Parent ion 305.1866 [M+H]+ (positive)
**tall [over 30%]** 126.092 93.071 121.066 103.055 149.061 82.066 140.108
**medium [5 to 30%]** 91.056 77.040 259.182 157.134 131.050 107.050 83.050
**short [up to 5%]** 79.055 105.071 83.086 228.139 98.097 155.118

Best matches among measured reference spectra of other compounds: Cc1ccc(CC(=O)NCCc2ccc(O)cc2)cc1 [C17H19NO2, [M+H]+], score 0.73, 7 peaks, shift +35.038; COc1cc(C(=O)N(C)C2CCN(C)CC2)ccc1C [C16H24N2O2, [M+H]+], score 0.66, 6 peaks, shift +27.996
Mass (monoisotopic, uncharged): 304.1787
Give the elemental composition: C17H24N2O3
Functional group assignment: carboxylic acid; amide; tertiary amine; benzene ring; piperidine
Deduced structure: CNC(=O)CC1CCN(C(C(=O)O)c2ccccc2C)CC1
MS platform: Bruker timsTOF Pro 2
Collision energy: 40 eV
CCS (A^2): 169.5
